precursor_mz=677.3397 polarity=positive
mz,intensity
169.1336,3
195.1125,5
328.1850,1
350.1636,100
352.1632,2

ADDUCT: [2M+Na]+
FORMULA: C19H22FN3O
FRAGMENTS: 350.1636 C19H22FN3NaO+
GROUPS: amide, benzene ring, piperidine, pyrazole, aryl fluoride
SMILES: Cc1cc(C2CCN(C(=O)C3CCc4cc(F)ccc43)CC2)[nH]n1
NAME: 1-(5-fluoro-2,3-dihydro-1H-indene-1-carbonyl)-4-(3-methyl-1H-pyrazol-5-yl)piperidine
INSTRUMENT: Bruker timsTOF Pro 2
COLLISION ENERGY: stepped 20/40/60 eV
CCS: 253.8
